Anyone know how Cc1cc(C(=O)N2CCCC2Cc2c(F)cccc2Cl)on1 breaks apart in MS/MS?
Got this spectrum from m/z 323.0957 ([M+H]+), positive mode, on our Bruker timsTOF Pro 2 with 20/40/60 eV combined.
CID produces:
mz,intensity,formula
82.0300,11,
107.0301,3,C7H4F+
110.0246,25,C5H4NO2+
127.0515,3,C5H7N2O2+
134.0535,3,C9H7F+
139.0512,11,
143.0067,60,C7H5ClF+
147.0609,2,C10H8F+
197.0533,2,C11H11ClF+
323.0971,100,C16H17ClFN2O2+
